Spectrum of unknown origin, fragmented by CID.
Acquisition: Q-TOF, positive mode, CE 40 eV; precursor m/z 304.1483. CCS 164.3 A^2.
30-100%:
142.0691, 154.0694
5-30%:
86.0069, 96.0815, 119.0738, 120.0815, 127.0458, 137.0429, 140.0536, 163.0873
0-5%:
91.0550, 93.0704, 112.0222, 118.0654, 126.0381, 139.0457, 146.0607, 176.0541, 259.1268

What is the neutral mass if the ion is [M+H]+? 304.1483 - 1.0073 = 303.1410 Da.
Neutral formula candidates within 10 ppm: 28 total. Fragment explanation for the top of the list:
C16H21N3OS +1.6 ppm, 89%
C13H22FN3O2S -2.2 ppm, 88%
C9H18FN9S +6.7 ppm, 81%
C13H25N3OS2 -9.5 ppm, 80%
Coverage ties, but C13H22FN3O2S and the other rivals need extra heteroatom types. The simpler C16H21N3OS is right (+1.6 ppm; RDBE 8).
Key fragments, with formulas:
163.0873 C9H11N2O+, loss of C7H11NS
154.0694 C8H12NS+, loss of C8H10N2O
142.0691 C7H12NS+, loss of C9H10N2O
140.0536 C7H10NS+, loss of C9H12N2O
137.0429 C8H9S+, loss of C8H13N3O
127.0458 C6H9NS+, loss of C10H13N2O
86.0069 C3H4NS+, loss of C13H18N2O
Observed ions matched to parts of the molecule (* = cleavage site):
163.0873 *CNc1ccc(CC(N)=O)cc1
154.0694 *Cc1cnc(C(C)(C)C)s1
142.0691 *c1cnc(C(C)(C)C)s1
140.0536 *c1cnc(C(C)(C)C)s1
The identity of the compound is CC(C)(C)c1ncc(CNc2ccc(CC(N)=O)cc2)s1, formula C16H21N3OS.
